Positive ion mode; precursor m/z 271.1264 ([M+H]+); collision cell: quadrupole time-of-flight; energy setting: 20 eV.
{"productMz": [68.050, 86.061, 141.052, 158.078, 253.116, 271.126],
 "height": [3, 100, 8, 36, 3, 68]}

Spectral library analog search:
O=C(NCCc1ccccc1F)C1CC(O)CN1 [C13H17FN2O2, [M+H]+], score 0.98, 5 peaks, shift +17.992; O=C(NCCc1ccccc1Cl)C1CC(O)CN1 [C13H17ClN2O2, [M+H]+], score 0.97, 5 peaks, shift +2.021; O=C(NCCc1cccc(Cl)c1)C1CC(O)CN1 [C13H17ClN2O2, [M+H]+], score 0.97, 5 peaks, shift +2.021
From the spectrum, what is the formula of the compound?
C13H16F2N2O2
From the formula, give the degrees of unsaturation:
6
Which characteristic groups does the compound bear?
amide, alcohol, secondary amine, benzene ring, pyrrolidine, aryl fluoride
2D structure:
c1(F)cccc(F)c1CCNC(=O)C1CC(O)CN1
